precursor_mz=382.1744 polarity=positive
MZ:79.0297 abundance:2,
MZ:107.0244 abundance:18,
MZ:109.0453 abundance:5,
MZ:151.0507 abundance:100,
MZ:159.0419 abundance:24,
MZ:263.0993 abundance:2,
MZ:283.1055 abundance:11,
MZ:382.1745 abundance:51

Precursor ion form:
[M+H]+
Give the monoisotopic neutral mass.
381.1664
Top-ranked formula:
C19H22F3N3O2
Parent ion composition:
C19H23F3N3O2+
Top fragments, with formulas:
159.0419 C8H6F3+, 151.0507 C7H7N2O2+, 107.0244 C5H3N2O+
Give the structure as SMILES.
CC(C)CN(Cc1cccc(C(F)(F)F)c1)C(=O)c1cn2c(n1)COCC2
Instrument:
Bruker timsTOF Pro 2
Energy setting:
stepped 20/40/60 eV
Collision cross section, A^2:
190.9
